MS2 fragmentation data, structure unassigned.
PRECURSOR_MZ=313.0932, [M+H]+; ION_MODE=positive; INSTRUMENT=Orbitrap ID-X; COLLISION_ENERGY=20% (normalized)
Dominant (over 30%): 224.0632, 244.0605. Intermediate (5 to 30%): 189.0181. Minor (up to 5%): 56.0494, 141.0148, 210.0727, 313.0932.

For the [M+H]+ case the neutral comes to 313.0932 - 1.0073 = 312.0859 Da.
Q: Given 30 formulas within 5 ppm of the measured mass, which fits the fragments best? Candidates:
C13H14F2N4OS +0.9 ppm, 100%
C10H15F3N4O2S -2.7 ppm, 72%
C11H19F2N2O2PS -4.4 ppm, 70%
C13H14F2N4OS (+0.9 ppm, RDBE 8) gives the best fit to the product ions.
Product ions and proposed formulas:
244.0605 C11H12F2NOS+, loss of C2H3N3
224.0632 C10H8F2N3O+, loss of C3H7NS
141.0148 C7H3F2O+, loss of C6H12N4S
The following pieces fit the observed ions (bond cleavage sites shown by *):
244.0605 *CC(O)(c1cc(F)ccc1F)C(C)C(N)=S
224.0632 *C(O)(Cn1cncn1)c1cc(F)ccc1F
141.0148 *C(*)(O)c1cc(F)ccc1F
This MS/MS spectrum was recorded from CC(C(N)=S)C(O)(Cn1cncn1)c1cc(F)ccc1F, which has the formula C13H14F2N4OS.
